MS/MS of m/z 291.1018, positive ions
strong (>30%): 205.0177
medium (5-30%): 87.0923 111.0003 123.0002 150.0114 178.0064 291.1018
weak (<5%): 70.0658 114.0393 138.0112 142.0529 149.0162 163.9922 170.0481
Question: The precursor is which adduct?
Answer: [M+H]+
Question: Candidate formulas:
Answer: C19H14O3 (+0.8 ppm), C14H15ClN4O (+3.7 ppm), C9H20F2N2O2S2 (+3.8 ppm), C8H17ClF2N4O3 (-4.1 ppm), C7H12ClFN10 (+9.1 ppm); 44 CHNOPSFCl formulas within 10 ppm
Question: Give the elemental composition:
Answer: C14H15ClN4O
Question: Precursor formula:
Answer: C14H16ClN4O+
Question: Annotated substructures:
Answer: amide; primary amine; benzene ring; pyrrolidine; pyrazole; aryl chloride
Question: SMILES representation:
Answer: NC1CCN(C(=O)c2c[nH]nc2-c2ccccc2Cl)C1
Question: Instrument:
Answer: Bruker timsTOF Pro 2
Question: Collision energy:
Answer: 20/40/60 eV combined
Question: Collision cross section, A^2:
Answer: 162.5
